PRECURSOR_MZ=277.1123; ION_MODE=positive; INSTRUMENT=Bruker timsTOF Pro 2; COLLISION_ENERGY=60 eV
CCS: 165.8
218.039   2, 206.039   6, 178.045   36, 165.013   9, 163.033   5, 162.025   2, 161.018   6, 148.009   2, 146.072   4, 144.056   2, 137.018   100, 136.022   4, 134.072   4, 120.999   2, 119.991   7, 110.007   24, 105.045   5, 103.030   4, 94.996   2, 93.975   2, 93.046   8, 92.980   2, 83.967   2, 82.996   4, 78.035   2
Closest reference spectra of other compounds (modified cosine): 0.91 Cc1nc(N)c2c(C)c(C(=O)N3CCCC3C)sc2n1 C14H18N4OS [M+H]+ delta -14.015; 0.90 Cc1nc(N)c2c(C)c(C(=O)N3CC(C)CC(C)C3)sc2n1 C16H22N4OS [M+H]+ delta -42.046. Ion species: [M+H]+. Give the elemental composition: C13H16N4OS. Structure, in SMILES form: c1(N)nc(C)nc2sc(C(=O)N3CCC3C)c(C)c12. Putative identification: 2,5-dimethyl-6-(2-methylazetidine-1-carbonyl)thieno[2,3-d]pyrimidin-4-amine.
